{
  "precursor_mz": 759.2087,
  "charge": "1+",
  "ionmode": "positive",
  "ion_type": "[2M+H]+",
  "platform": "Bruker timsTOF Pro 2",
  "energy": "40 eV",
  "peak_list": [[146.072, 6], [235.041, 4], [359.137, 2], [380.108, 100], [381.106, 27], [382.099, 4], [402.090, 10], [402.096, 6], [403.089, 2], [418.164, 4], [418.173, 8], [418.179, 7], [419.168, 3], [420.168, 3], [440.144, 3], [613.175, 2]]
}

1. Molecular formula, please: C20H17N3O3S
2. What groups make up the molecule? phenol; thioether; benzene ring
3. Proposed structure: CCc1cc2c(CSc3nncn3-c3ccccc3)cc(=O)oc2cc1O
